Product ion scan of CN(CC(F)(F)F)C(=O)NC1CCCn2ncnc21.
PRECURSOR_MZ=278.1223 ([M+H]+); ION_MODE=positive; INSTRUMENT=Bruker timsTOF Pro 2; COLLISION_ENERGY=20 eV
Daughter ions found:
> 114.0527 <35> (C3H7F3N+)
> 122.0717 <329> (C6H8N3+)
> 140.0321 <34> (C4H5F3NO+)
> 165.0777 <649> (C7H9N4O+)
> 278.1227 <999> (C10H15F3N5O+)
CCS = 155.0
